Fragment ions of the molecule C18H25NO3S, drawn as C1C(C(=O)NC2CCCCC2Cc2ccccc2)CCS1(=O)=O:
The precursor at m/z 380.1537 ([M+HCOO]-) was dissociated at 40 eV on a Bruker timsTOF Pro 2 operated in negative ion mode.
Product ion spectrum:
Peak m/z	63.964	64.971	90.987	268.172	270.187	286.126	298.127	334.148
Height	16	10	100	20	41	12	3	27
annotation	O2S-	HO2S-	C2H3O2S-	C18H22NO-	C18H24NO-	-	-	C18H24NO3S-
